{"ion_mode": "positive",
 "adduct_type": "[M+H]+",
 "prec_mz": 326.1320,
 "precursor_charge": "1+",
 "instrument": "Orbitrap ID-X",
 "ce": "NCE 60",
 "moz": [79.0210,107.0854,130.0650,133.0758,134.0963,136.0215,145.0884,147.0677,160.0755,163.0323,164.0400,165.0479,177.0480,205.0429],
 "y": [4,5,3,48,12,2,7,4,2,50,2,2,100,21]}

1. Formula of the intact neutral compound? C18H19N3OS
2. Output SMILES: Cc1ccc2nc(SCC(=O)Nc3ccc(C)c(C)c3)[nH]c2c1
